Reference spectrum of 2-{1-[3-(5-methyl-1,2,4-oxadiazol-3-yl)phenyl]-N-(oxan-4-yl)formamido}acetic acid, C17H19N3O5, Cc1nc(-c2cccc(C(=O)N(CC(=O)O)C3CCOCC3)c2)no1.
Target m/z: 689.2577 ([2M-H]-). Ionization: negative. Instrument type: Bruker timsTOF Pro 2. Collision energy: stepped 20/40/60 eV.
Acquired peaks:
231.1147;8
256.1098;12 (C14H14N3O2-)
258.1251;16 (C14H16N3O2-)
300.1362;8 (C16H18N3O3-)
344.1260;100 (C17H18N3O5-)
Collision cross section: 247.9
